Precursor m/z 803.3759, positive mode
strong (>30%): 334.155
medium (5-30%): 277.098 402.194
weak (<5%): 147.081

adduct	[2M+H]+
neutral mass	401.1852
formula	C23H23N5O2
fragments	402.194 C23H24N5O2+; 334.155 C20H20N3O2+; 277.098 C17H13N2O2+
smiles	COc1ccc(-c2nn(-c3ccccc3)cc2C(=O)NCCCn2ccnc2)cc1
instrument	Bruker timsTOF Pro 2
collision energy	60 eV
ccs	280.7
